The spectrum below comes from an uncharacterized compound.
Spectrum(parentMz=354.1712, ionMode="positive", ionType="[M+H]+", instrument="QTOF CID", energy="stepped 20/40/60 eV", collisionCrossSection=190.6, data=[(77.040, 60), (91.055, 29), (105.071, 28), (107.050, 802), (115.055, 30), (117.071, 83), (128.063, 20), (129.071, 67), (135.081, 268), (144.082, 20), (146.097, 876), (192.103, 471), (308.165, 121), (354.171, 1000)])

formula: C21H23NO4
smiles: CCOc1ccc(CC(=O)N2CCC(C(=O)O)(c3ccccc3)C2)cc1
